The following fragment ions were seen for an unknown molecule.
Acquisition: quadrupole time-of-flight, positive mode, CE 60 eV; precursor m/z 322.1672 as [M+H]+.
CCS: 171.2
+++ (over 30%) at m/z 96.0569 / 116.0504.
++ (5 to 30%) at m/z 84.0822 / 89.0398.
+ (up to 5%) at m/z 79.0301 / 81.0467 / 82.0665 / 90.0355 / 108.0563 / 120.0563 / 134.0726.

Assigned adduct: [M+H]+. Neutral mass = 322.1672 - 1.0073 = 321.1599 Da.
formula_candidates=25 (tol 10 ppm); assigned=C18H19N5O; error=+3.0 ppm; rdbe=12
Assigned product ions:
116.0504 C8H6N+, loss of C10H14N4O
108.0563 C5H6N3+, loss of C13H14N2O
96.0569 C4H6N3+, loss of C14H14N2O
89.0398 C7H5+, loss of C11H15N5O
84.0822 C5H10N+, loss of C13H10N4O; tetrahydropyridinium (piperidine type)
Suggested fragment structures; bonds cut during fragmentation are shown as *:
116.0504 *Cc1ccc(C#N)cc1
108.0563 *C(*)Nc1cccnn1
96.0569 *Nc1cccnn1
89.0398 *Cc1ccc(*)cc1
ID: N#Cc1ccc(CC(=O)N2CCC(Nc3cccnn3)CC2)cc1  FORMULA: C18H19N5O
